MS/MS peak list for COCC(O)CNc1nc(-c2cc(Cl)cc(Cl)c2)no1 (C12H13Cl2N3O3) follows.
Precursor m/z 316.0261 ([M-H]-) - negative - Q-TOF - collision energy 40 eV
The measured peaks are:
- LARGE (above 30% of base peak): 148.991 [C7H2ClN2-] / 184.968 / 227.973 [C8H4Cl2N3O-]
- MEDIUM (5-30%): 113.015 / 129.066
- SMALL (below 5%): 97.041 / 112.028 / 127.050 [C5H7N2O2-] / 155.044 [C6H7N2O3-] / 156.046 / 241.988 [C9H6Cl2N3O-]
Ion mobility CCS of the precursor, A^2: 173.1
